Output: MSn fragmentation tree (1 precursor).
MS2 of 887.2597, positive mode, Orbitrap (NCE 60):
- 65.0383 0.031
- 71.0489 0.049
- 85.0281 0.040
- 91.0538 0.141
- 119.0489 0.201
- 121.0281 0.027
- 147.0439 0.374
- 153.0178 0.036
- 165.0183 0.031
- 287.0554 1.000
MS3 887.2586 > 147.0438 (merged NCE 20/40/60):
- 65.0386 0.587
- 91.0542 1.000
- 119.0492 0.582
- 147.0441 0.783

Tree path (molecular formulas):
C42H47O21+ -(C33H40O19)-> C9H7O2+
ADDUCT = [M+H]+
FORMULA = C42H46O21
SMILES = CC1OC(OCC2OC(Oc3c(-c4ccc(O)cc4)oc4cc(OC5OC(C)C(O)C(O)C5O)cc(O)c4c3=O)C(O)C(O)C2OC(=O)C=Cc2ccc(O)cc2)C(O)C(O)C1O
